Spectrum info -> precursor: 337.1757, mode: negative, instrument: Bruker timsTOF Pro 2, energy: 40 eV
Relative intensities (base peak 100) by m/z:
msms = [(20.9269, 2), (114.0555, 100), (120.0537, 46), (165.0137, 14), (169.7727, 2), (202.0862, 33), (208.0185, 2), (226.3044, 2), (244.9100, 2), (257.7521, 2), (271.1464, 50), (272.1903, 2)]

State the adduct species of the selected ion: [M+HCOO]-. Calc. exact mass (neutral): 292.1787. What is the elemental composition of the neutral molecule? C16H24N2O3. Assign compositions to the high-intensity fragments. 202.0862 C12H12NO2-; 114.0555 C5H8NO2-. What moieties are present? alcohol, urea, benzene ring. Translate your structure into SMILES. CCC(CO)NC(=O)NCC1CCOC1c1ccccc1.
